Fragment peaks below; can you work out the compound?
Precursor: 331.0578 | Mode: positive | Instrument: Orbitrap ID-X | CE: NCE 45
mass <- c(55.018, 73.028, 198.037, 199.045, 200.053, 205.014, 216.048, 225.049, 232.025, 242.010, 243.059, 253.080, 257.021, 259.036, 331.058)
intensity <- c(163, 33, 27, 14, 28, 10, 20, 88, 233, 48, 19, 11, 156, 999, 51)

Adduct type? [M+H]+
Exact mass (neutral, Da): 330.0497
Identify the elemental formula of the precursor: C16H15N2O2S2+
Annotated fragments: 259.036 C13H11N2S2+, 257.021 C13H9N2S2+, 242.010 C13H8NS2+, 225.049 C13H9N2S+, 55.018 C3H3O+
m/z 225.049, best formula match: C13H9N2S+
Which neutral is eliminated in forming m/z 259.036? C3H4O2
Suggest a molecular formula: C16H14N2O2S2
From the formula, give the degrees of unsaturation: 11
What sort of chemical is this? Thienopyrimidines
Key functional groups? carboxylic acid; thioether; benzene ring; thiophene; pyrimidine
Propose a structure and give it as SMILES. Cc1ccc(-c2csc3ncnc(SCCC(=O)O)c23)cc1
Name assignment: TTP 22
